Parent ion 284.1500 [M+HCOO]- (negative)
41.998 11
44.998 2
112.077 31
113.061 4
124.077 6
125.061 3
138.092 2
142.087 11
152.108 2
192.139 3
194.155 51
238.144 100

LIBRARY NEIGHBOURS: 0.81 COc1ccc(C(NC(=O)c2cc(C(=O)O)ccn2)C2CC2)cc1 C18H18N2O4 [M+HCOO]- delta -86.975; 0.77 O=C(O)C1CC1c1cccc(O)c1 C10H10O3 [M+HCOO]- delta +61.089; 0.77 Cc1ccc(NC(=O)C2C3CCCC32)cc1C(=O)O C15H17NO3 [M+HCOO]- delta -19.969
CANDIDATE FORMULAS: C11H23F2NS (-0.5 ppm), C13H21NO3 (-1.4 ppm), C7H22N5O2P (+2.9 ppm); 5 CHNOPSFCl formulas within 5 ppm
FORMULA: C13H21NO3
SMILES: O=C(O)C1CCC(NC(=O)C2CCCC2)CC1
INSTRUMENT: Orbitrap ID-X, MSn scans merged into one pseudo-MS2
COLLISION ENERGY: stepped or merged NCE 15/20/40/60
